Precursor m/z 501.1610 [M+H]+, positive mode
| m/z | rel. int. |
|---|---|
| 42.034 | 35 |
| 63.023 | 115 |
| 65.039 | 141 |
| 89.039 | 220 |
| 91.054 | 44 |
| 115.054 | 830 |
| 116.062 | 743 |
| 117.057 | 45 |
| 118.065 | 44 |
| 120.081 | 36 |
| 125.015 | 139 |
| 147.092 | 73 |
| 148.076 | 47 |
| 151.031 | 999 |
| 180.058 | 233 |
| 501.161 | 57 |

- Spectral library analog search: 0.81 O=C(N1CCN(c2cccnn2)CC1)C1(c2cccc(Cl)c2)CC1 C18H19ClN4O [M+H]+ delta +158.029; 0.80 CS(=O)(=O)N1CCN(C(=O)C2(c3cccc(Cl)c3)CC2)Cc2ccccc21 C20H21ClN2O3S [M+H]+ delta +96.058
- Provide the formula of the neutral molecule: C26H29ClN2O4S
- Assign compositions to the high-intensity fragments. 180.058 C10H11ClN+, 151.031 C9H8Cl+, 116.062 C9H8+, 115.054 C9H7+, 89.039 C7H5+
- What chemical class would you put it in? Benzenoids > Benzene and substituted derivatives > Sulfanilides
- In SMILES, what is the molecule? COc1ccc(S(=O)(=O)N(CCO)c2ccccc2CN(C)CC=Cc2ccc(Cl)cc2)cc1
- Library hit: kn-93
- Instrument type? Orbitrap ID-X, MSn scans merged into one pseudo-MS2
- Which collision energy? merged NCE 20/30/40/45/60
